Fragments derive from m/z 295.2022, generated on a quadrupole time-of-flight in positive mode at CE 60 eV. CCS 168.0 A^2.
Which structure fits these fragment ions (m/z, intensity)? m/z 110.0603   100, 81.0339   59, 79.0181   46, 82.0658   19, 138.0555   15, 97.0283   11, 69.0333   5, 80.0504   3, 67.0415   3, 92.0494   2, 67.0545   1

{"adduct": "[M+H]+", "neutral_mass": "294.1943", "fragments": "138.0555 C7H8NO2+, 110.0603 C6H8NO+, 82.0658 C5H8N+, 81.0339 C5H5O+, 79.0181 C5H3O+", "formula": "C16H26N2O3", "rdbe": "5", "smiles": "CNC(=O)c1ccc(CN(C)CC2(O)CCC(C)CC2)o1"}
